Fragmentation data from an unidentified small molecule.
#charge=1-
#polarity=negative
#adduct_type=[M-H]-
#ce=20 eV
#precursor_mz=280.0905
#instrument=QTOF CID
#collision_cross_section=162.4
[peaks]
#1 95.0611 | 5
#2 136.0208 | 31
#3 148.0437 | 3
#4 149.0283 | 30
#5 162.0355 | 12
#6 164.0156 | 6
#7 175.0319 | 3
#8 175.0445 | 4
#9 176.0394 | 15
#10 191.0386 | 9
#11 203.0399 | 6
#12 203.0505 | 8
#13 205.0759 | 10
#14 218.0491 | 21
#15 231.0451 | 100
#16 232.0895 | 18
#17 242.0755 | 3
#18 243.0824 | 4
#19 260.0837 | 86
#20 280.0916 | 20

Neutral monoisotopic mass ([M-H]-): 280.0905 + 1.0073 = 281.0978 Da
Taking C13H13F2N3O2 from the 23 candidates at 10 ppm (+0.7 ppm error, RDBE 8).
Taking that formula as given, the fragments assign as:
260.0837 C13H11FN3O2-, loss of hydrogen fluoride (FH)
232.0895 C12H11FN3O-, loss of CHFO
231.0451 C11H6FN3O2-, loss of C2H6F
218.0491 C11H7FN2O2-, loss of C2H5FN
164.0156 C8H3FNO2-, loss of C5H9FN2
149.0283 C8H4FNO-, loss of C5H8FN2O
136.0208 C7H3FNO-, loss of C6H9FN2O
95.0611 C5H7N2-, loss of C8H5F2NO2
Substructures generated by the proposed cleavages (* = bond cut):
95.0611 *c1cnn(CC)c1
Match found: C13H13F2N3O2 / CCn1cc(OCC(=O)Nc2ccc(F)cc2F)cn1
